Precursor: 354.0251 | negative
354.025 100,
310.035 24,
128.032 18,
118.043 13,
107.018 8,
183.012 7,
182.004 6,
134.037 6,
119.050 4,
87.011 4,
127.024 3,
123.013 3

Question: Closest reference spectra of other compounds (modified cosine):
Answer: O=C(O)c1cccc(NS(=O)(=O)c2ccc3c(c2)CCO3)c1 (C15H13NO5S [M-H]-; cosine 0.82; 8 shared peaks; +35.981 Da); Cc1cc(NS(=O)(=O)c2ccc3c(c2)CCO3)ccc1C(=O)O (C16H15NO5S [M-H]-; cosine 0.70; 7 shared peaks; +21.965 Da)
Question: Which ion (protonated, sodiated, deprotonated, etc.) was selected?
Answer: [M-H]-
Question: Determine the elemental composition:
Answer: C15H11F2NO5S
Question: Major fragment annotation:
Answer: 310.035 C14H10F2NO3S-, 128.032 C6H4F2N-, 118.043 C8H6O-
Question: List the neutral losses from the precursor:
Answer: CO2 (carbon dioxide) to 310.035
Question: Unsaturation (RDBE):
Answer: 10
Question: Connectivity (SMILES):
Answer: O=C(O)c1cc(NS(=O)(=O)c2ccc3c(c2)CCO3)c(F)cc1F
Question: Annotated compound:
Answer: 5-(2,3-dihydro-1-benzofuran-5-sulfonamido)-2,4-difluorobenzoic acid
Question: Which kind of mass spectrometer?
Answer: Bruker timsTOF Pro 2
Question: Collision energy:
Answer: stepped 20/40/60 eV
Question: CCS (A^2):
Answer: 174.7
